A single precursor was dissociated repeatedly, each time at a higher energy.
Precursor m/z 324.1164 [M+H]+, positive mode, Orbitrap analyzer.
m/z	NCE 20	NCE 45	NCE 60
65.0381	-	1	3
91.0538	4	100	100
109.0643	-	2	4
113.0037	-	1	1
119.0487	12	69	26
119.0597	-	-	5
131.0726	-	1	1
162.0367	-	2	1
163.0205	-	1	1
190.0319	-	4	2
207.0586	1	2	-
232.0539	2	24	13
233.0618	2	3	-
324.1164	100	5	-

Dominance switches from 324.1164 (C18H18N3OS+) to 91.0538 (C7H7+) across the collision energy range.
fragments	232.0539 C11H10N3OS+, 119.0487 C8H7O+, 91.0538 C7H7+
formula	C18H17N3OS
smiles	Cc1ccc(C(=O)c2sc(NCc3ccccc3)nc2N)cc1
